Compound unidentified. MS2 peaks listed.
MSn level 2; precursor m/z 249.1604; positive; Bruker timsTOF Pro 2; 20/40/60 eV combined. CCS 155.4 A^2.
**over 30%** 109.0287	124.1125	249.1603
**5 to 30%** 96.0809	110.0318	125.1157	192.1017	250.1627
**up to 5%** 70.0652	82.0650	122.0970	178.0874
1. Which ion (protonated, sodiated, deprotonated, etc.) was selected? [M+H]+
2. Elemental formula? C14H20N2O2
3. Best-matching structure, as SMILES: C1CC(NC(=O)c2ccoc2C)CCN1C1CC1
